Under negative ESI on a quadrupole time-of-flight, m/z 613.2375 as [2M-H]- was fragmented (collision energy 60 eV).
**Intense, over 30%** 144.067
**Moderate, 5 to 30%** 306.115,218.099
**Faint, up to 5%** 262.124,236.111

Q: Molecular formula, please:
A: C16H18FNO4
Q: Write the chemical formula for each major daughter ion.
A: 306.115 C16H17FNO4-; 218.099 C13H13FNO-; 144.067 C6H10NO3-
Q: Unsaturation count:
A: 8
Q: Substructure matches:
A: carboxylic acid, amide, benzene ring, morpholine, aryl fluoride
Q: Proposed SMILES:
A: CC1CN(C(=O)C2CCc3cc(F)ccc32)CC(C(=O)O)O1
